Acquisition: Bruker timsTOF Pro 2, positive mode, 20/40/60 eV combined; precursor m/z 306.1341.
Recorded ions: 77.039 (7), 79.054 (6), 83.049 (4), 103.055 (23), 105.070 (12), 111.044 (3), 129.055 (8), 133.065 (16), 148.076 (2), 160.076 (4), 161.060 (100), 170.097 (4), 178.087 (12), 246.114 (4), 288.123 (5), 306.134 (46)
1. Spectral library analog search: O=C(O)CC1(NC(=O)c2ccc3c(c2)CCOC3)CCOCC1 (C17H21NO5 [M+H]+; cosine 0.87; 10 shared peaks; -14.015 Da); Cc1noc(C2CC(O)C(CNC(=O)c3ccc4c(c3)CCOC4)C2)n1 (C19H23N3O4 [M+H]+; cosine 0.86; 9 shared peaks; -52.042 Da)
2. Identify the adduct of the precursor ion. [M+H]+
3. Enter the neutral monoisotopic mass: 305.1263
4. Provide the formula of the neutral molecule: C16H19NO5
5. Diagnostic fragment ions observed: 77.039 = phenyl
6. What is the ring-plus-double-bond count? 8
7. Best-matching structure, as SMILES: O=C(O)CC1(NC(=O)c2ccc3c(c2)CCOC3)CCOC1
